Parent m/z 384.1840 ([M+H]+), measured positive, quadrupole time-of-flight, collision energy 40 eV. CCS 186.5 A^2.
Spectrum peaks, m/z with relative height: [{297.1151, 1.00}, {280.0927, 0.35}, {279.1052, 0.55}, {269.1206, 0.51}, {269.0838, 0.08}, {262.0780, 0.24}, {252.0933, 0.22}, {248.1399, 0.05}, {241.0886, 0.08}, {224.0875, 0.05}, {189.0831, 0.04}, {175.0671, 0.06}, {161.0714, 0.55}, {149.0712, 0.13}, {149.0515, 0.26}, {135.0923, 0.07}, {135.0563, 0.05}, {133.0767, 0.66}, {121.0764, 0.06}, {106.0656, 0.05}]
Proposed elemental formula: C20H22FN5O2
Annotated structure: N#Cc1c(F)cccc1N1CCCC(c2n[nH]cc2C(=O)N2CCOCC2)C1
What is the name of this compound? 2-fluoro-6-{3-[4-(morpholine-4-carbonyl)-1H-pyrazol-3-yl]piperidin-1-yl}benzonitrile
